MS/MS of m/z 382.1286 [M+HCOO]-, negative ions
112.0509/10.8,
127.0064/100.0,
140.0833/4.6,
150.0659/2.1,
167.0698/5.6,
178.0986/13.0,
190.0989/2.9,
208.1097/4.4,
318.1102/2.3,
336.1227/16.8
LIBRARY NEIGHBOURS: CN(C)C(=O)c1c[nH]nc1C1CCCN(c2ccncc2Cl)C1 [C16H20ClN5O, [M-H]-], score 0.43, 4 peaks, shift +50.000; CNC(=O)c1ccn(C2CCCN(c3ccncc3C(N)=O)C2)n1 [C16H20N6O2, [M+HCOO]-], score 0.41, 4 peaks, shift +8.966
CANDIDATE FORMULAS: C15H20ClN5O2 (-0.5 ppm), C8H22F3N7S2 (-7.8 ppm), C11H15F4N7O (+8.8 ppm); 56 CHNOPSFCl formulas within 10 ppm
FORMULA: C15H20ClN5O2
PRECURSOR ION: C16H21ClN5O4-
NEUTRAL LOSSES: CH2O2 (formic acid from the adduct) to 336.1227
GROUPS: alcohol, pyridine, aryl chloride
SMILES: c1(=O)[nH]nc(C2CC(O)C(CNc3ccc(Cl)cn3)C2)n1CC
INSTRUMENT: Bruker timsTOF Pro 2
COLLISION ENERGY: 40 eV
CCS: 190.9
